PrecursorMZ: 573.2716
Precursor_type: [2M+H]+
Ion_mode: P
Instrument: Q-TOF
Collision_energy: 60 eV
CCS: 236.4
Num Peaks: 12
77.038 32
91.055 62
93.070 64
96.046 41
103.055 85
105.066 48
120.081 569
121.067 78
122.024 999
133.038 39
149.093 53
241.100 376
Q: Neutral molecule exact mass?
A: 286.1317
Q: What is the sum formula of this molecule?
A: C16H18N2O3
Q: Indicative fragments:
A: 91.055 = benzyl/tropylium, 77.038 = phenyl
Q: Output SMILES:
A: CCOCc1ccc(CNC(=O)c2ccc(O)nc2)cc1
